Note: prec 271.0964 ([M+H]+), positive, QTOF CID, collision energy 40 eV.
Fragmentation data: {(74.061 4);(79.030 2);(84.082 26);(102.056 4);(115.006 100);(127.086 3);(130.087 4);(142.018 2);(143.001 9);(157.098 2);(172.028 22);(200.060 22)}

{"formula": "C11H15ClN4O2", "smiles": "CC1C(=O)NCCCN1C(=O)Cn1cc(Cl)cn1"}
